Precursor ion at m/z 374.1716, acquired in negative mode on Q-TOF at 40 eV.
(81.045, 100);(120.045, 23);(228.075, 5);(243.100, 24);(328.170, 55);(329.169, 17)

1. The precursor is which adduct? [M+HCOO]-
2. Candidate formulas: C13H24ClN7O (+0.9 ppm), C18H23N3O3 (-1.7 ppm), C12H29FN3O2PS (+9.7 ppm); 35 CHNOPSFCl formulas within 10 ppm
3. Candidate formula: C18H23N3O3
4. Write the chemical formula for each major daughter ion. 120.045 C7H6NO-; 81.045 C4H5N2-
5. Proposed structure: COc1ccc(C(NC(=O)c2cn[nH]c2C)C2CCOCC2)cc1
